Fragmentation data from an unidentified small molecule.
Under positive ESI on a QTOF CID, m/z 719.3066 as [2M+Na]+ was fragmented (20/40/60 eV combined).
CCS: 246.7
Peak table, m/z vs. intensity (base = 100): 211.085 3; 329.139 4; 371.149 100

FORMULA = C20H20N4O2
SMILES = CC(=O)N1CCc2cccc(NCc3nc(-c4cccc(C)c4)no3)c21
